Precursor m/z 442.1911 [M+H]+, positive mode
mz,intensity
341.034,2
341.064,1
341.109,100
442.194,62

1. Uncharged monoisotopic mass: 441.1835
2. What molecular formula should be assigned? C22H27N5O3S
3. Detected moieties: amide; methoxy; thioether; benzene ring
4. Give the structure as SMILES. COc1ccc(-n2c(Cc3cccn3C)nnc2SCC(=O)NCC2CCCO2)cc1
5. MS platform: Orbitrap ID-X
6. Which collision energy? NCE 20
